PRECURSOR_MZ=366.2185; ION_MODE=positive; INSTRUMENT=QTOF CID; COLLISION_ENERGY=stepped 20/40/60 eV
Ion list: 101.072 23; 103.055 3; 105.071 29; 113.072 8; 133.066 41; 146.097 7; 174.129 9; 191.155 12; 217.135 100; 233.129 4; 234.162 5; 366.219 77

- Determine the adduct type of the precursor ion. [M+H]+
- Which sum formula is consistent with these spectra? C22H27N3O2
- Any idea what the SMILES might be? O=C(NCCCN1CCc2ccccc2C1)NC1CCOc2ccccc21
